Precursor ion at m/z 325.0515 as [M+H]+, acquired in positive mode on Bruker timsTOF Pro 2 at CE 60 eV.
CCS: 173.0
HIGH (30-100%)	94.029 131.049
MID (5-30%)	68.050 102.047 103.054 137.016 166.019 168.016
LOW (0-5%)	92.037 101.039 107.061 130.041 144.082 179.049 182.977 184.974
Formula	C15H14Cl2N2O2
Smiles	CN(C(=O)c1cc[nH]c1)C1c2cc(Cl)cc(Cl)c2CC1O
